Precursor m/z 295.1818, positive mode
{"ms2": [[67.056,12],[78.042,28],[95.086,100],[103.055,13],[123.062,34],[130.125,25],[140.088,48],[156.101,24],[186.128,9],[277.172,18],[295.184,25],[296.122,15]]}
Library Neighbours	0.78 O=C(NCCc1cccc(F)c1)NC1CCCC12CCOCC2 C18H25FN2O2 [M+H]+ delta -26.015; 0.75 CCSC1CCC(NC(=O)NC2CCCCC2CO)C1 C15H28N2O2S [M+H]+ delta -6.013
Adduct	[M+H]+
Formula	C16H23FN2O2
Groups	urea; benzene ring; aryl fluoride
Smiles	CC1CC(CNC(=O)NCCc2cccc(F)c2)CCO1
Name	1-[2-(3-fluorophenyl)ethyl]-3-[(2-methyloxan-4-yl)methyl]urea
Instrument	Bruker timsTOF Pro 2
Collision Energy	20/40/60 eV combined
Ccs	163.8
